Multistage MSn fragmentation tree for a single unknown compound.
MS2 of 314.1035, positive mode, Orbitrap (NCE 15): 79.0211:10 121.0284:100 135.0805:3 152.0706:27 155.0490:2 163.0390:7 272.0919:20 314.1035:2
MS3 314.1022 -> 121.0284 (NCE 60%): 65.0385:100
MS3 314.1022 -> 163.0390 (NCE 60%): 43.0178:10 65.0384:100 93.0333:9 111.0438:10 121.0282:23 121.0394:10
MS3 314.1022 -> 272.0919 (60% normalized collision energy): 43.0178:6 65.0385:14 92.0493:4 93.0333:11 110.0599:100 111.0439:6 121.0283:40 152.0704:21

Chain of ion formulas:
C17H16NO5+ -(C10H11NO3)-> C7H5O2+
C17H16NO5+ -(C8H9NO2)-> C9H7O3+
C17H16NO5+ -(C2H2O)-> C15H14NO4+
ADDUCT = [M+H]+
FORMULA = C17H15NO5
CLASS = Phenylpropanoids and polyketides / Depsides and depsidones
SMILES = c1(NC(C)=O)ccc(OC(=O)c2ccccc2OC(C)=O)cc1
NAME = Benorilate
